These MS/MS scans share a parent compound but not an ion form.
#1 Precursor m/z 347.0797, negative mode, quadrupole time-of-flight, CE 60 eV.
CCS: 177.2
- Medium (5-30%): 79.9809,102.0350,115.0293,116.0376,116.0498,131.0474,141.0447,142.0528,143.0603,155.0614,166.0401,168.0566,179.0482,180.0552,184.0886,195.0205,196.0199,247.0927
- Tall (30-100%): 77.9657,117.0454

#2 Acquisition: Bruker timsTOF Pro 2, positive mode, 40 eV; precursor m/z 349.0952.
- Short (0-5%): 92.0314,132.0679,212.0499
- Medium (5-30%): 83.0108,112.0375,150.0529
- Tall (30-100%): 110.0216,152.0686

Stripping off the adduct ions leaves 348.0870 from 347.0797 as [M-H]-; 348.0879 from 349.0952 as [M+H]+.
- Neutral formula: C13H15F3N4O2S
- Key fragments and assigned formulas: from the [M-H]- precursor, 184.0886 C11H10N3-; 155.0614 C10H7N2-; 117.0454 C7H5N2-; 116.0376 C7H4N2-; 77.9657 NO2S-
- Propose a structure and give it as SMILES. N#Cc1cc(S(N)(=O)=O)ccc1NC1CCN(CC(F)(F)F)C1
